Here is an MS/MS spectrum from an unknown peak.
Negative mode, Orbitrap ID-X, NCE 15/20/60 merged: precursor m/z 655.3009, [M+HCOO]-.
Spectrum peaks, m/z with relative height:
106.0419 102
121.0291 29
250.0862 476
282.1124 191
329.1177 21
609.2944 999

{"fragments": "609.2944 C37H41N2O6-; 282.1124 C17H16NO3-; 250.0862 C16H12NO2-; 106.0419 C7H6O-", "formula": "C37H42N2O6", "rdbe": "18", "groups": "phenol, methoxy, tertiary amine, benzene ring", "smiles": "COc1cc2c(cc1OC)C(Cc1ccc(O)c(Oc3cc4c(cc3OC)CCN(C)C4Cc3ccc(O)cc3)c1)N(C)CC2", "name": "Liensinine", "main_genus": "Nelumbo"}
